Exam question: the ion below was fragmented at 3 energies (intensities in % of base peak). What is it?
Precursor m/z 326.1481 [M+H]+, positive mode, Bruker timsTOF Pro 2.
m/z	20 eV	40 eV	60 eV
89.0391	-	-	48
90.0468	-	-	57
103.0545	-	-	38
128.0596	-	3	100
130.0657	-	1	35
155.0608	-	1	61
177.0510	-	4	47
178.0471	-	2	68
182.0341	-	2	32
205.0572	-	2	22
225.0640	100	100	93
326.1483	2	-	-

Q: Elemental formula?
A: C16H18F3N3O
Q: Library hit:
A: N-({4-[3-(trifluoromethyl)-1H-pyrazol-1-yl]phenyl}methyl)oxan-4-amine
Q: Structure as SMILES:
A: FC(F)(F)c1ccn(-c2ccc(CNC3CCOCC3)cc2)n1
